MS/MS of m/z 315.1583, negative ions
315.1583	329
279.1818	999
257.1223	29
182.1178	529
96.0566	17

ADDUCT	[M+Cl]-
FORMULA	C14H24N4O2
FRAGMENTS	279.1818 C14H23N4O2-; 182.1178 C10H16NO2-
NEUTRAL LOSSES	ClH (hydrogen chloride) to 279.1818
SMILES	Cn1nccc1NC(=O)NC(C)(CO)C1CCCCC1
NAME	1-(2-cyclohexyl-1-hydroxypropan-2-yl)-3-(1-methyl-1H-pyrazol-5-yl)urea
INSTRUMENT	Orbitrap ID-X
COLLISION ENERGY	NCE 20%
